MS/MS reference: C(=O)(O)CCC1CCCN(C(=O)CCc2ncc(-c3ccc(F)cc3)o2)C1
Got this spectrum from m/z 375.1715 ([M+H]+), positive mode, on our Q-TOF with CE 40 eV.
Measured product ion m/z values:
96.0813 2
121.0453 26
135.0607 3
158.1178 4
176.0509 100
190.0666 6
218.0614 59
